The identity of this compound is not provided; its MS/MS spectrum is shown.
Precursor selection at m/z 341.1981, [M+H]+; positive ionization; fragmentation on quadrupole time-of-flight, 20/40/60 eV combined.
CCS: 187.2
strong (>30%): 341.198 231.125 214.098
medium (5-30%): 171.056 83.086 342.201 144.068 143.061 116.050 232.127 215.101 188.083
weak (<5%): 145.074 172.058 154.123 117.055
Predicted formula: C19H24N4O2. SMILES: O=C(NCCNC(=O)C1CCCCC1)c1cccc(-n2ccnc2)c1.
